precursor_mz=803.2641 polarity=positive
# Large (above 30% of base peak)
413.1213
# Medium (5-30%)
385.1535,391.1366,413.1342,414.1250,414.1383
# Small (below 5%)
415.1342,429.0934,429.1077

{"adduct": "[2M+Na]+", "neutral_mass": "390.1362", "formula": "C18H22N4O4S", "rdbe": "10", "instrument": "Bruker timsTOF Pro 2", "collision_energy": "20 eV", "ccs": "259.1"}
